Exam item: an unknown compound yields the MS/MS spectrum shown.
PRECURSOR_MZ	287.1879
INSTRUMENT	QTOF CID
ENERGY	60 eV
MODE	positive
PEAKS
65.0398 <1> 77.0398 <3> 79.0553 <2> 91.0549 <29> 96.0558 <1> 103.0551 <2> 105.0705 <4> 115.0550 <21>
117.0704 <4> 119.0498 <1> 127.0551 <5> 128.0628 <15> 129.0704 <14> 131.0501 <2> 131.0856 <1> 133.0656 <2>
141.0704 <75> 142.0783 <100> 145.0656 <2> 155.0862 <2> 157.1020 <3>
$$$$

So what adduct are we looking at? [M+H]+. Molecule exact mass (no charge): 286.1794. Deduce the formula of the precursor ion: C16H23N4O+. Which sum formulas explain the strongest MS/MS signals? 142.0783 C11H10+; 141.0704 C11H9+; 91.0549 C7H7+. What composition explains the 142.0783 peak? C11H10+. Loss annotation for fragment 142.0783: C5H13N4O. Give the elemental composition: C16H22N4O. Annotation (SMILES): CC(NC(=O)c1ccccc1CC(C)(C)C)c1nc[nH]n1. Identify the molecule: 2-(2,2-dimethylpropyl)-N-[1-(1H-1,2,4-triazol-3-yl)ethyl]benzamide.
